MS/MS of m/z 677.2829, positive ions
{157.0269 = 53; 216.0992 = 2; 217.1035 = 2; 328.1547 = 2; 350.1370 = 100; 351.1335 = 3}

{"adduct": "[2M+Na]+", "neutral_mass": "327.1471", "formula": "C19H21NO4", "smiles": "CCN(Cc1ccccc1C(=O)O)CC1COc2ccccc2O1", "instrument": "Bruker timsTOF Pro 2", "collision_energy": "60 eV", "ccs": "245.7"}
